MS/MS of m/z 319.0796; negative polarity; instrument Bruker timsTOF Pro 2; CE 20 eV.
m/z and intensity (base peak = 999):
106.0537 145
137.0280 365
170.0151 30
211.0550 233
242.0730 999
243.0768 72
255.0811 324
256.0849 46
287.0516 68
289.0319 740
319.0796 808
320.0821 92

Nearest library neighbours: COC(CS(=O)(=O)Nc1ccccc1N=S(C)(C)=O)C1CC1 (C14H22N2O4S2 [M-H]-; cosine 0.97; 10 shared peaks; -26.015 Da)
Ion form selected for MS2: [M-H]-
Monoisotopic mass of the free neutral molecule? 320.0864
Possible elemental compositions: C8H8F4N10 (-0.2 ppm), C12H20N2O4S2 (+1.3 ppm), C13H16N6S2 (-2.8 ppm), C11H16N2O9 (+4.1 ppm); 79 CHNOPSFCl formulas within 10 ppm
Which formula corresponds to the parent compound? C12H20N2O4S2
Which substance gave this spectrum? N-(2-{[dimethyl(oxo)-lambda6-sulfanylidene]amino}phenyl)-2-methoxypropane-1-sulfonamide
Annotated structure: COC(C)CS(=O)(=O)Nc1ccccc1N=S(C)(C)=O
